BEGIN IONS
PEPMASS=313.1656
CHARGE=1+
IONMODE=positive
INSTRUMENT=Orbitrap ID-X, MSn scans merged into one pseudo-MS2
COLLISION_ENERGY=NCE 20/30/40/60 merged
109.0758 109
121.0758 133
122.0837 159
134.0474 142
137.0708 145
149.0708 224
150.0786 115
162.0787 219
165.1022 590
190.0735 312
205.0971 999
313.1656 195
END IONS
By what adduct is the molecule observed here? [M+H]+. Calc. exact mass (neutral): 312.1586. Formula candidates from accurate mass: C17H20N4O2 (-1.0 ppm), C14H24ClF3N2 (+1.0 ppm), C14H29FO2S2 (-3.1 ppm); 17 CHNOPSFCl formulas within 5 ppm. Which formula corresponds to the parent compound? C17H20N4O2. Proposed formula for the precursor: C17H21N4O2+. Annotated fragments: 205.0971 C11H13N2O2+; 190.0735 C10H10N2O2+; 165.1022 C9H13N2O+; 162.0787 C9H10N2O+; 149.0708 C8H9N2O+. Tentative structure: COc1cnc2c(c1)CCCN2C(=O)C1CC1c1ccnn1C.
